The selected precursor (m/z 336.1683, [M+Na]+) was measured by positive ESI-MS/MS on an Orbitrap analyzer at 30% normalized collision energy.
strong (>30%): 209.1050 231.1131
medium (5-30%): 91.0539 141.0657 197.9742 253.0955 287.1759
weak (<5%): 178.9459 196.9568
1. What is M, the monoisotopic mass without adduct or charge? 313.1790
2. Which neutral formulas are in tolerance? C18H23N3O2 (+0.2 ppm), C11H23N9S (-2.0 ppm), C12H29Cl2N5 (-2.9 ppm), C15H24FN3O3 (-3.5 ppm); 12 CHNOPSFCl formulas within 5 ppm
3. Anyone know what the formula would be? C18H23N3O2
4. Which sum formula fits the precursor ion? C18H23N3NaO2+
5. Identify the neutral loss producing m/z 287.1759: CNNa
6. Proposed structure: CC(C)(C)OC(=O)N1CC2CC1C(C#N)N2Cc1ccccc1
